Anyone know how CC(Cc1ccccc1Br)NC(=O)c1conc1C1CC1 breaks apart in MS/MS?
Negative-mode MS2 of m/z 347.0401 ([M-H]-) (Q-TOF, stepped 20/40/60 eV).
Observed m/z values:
- 78.9192 | 100
- 84.0086 | 25
- 167.0874 | 7
- 168.9663 | 10
- 190.0196 | 2
- 252.0151 | 2
- 279.9910 | 3
- 279.9962 | 10
- 281.0018 | 8
- 304.0289 | 2
